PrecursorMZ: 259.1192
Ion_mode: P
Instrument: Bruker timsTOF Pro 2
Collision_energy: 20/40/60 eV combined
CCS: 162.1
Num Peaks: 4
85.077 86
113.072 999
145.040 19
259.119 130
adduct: [M+H]+
formula: C13H14N4O2
smiles: CN1CCN(c2nc(-c3ccccc3)no2)CC1=O
